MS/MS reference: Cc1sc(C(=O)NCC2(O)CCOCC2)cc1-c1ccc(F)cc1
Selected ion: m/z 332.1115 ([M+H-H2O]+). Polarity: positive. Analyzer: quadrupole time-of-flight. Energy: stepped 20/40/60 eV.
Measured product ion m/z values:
147.0608 54
176.1437 2
190.0270 22
191.0293 19
217.1058 17
219.0282 100 C12H8FOS+
219.0358 34 C11H9NO2S+
